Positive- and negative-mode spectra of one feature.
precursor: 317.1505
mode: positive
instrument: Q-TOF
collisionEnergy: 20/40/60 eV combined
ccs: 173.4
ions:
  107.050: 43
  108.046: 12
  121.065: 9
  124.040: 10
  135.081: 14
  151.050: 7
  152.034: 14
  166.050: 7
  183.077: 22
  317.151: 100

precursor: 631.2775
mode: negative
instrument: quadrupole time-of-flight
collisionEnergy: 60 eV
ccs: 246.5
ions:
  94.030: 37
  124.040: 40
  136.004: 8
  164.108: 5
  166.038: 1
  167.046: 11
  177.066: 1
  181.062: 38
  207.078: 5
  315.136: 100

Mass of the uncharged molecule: 316.1432 from 317.1505 as [M+H]+, 316.1424 from 631.2775 as [2M-H]-.
Empirical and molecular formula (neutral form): C17H20N2O4. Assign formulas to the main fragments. from the [M+H]+ precursor, 183.077 C8H11N2O3+; 152.034 C7H6NO3+; 135.081 C9H11O+; 108.046 C6H6NO+; 107.050 C7H7O+. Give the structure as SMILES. COc1cc(=O)[nH]cc1C(=O)N(C)C(C)Cc1ccc(O)cc1.
